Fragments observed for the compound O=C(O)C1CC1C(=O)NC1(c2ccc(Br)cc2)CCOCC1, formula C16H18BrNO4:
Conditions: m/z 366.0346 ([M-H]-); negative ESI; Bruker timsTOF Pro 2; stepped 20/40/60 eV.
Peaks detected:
Big peaks (above 30% of base peak):
322.044,366.034
Mid-size peaks (5-30%):
78.919,83.050,84.046,136.077,264.003
Small peaks (below 5%):
154.950
CCS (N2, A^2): 177.7
